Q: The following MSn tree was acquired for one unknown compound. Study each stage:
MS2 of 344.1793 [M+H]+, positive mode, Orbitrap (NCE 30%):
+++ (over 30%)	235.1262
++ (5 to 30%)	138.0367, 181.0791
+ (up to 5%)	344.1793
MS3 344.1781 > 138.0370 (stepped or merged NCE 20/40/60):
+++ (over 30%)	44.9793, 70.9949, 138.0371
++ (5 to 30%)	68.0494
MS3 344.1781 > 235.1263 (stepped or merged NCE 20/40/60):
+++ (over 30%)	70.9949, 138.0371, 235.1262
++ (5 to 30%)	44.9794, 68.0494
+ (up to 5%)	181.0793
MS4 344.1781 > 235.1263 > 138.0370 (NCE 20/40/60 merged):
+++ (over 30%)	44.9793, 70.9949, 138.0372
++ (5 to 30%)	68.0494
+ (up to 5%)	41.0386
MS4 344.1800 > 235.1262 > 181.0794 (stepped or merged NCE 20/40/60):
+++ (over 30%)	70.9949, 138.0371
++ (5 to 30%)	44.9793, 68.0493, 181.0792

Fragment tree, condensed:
C19H26N3OS+ -(C12H18N2O)-> C7H8NS+
C19H26N3OS+ -(C6H7NO)-> C13H19N2S+ -(C6H11N)-> C7H8NS+
C19H26N3OS+ -(C6H7NO)-> C13H19N2S+ -(C4H6)-> C9H13N2S+
Formula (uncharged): C19H25N3OS
Tentative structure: Cc1cccc(OCC2CCCN(Cc3csc(C4CC4)n3)C2)n1
